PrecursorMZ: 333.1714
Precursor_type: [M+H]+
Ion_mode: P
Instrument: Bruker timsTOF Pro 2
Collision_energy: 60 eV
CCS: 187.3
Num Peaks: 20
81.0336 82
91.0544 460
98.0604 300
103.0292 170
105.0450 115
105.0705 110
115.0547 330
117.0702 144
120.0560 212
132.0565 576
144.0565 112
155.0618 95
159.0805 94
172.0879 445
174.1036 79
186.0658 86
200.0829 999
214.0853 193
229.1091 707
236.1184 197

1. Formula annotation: C20H20N4O
2. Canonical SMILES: CCc1cc(=O)[nH]c(-c2ccc(N3CCc4ccccc4C3)nc2)n1
